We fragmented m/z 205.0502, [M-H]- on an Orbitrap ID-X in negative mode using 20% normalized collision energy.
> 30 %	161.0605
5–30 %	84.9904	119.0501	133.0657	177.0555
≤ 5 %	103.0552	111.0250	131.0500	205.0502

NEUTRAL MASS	206.0579
FRAGMENTS	177.0555 C10H9O3-, 161.0605 C10H9O2-, 133.0657 C9H9O-, 131.0500 C9H7O-, 119.0501 C8H7O-
FORMULA	C11H10O4
RDBE	7
GROUPS	carboxylic acid; methoxy; benzene ring; furan
SMILES	COc1cccc2c(C)c(C(=O)O)oc12
